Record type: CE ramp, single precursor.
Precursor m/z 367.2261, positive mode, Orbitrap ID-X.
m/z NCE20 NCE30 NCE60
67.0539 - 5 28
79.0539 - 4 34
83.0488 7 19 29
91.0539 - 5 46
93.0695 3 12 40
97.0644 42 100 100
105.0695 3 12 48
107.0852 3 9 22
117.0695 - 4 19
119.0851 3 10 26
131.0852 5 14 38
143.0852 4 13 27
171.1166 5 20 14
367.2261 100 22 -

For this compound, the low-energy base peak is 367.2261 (C24H31O3+) and the high-energy base peak is 97.0644 (C6H9O+).
Adduct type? [M+H]+
Give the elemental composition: C24H30O3
Classification: Steroids and steroid derivatives / Steroid lactones
Output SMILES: C12C3CC3C3(CCC(=O)O3)C1(C)CCC1C2C2CC2C2=CC(=O)CCC21C
Compound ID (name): Drospirenone
Biological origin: Macaca fascicularis
